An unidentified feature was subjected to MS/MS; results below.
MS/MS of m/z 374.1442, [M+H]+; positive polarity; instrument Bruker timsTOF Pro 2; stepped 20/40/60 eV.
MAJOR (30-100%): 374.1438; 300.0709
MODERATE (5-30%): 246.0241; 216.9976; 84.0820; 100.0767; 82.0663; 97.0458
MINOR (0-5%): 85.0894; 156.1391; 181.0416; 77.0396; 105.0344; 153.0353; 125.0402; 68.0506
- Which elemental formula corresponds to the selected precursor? C17H25FNO5S+
- Peak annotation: 300.0709 C13H15FNO4S+; 246.0241 C9H9FNO4S+; 216.9976 C8H6FO4S+; 100.0767 C5H10NO+; 84.0820 C5H10N+
- Proposed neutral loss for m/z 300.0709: C4H10O
- Are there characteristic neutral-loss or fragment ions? 84.0820 = tetrahydropyridinium (piperidine type)
- Neutral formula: C17H24FNO5S
- Key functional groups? carboxylic acid; sulfonamide; benzene ring; piperidine; aryl fluoride
- Give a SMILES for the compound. Cc1cc(C(=O)O)c(F)c(S(=O)(=O)N2CCC(OCC(C)C)CC2)c1
